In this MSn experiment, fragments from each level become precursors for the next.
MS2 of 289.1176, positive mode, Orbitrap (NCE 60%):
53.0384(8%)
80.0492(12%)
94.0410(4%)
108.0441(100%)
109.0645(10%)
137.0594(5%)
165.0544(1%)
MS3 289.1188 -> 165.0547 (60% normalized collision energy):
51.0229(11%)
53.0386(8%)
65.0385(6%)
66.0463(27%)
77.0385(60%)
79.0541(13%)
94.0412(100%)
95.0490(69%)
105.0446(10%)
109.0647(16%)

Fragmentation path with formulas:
C15H17N2O4+ -(C6H8N2O)-> C9H9O3+
Ion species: [M+H]+. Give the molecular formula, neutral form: C15H16N2O4. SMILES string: COc1ccc(C(NC(=O)c2c[nH]cc2C)C(=O)O)cc1.
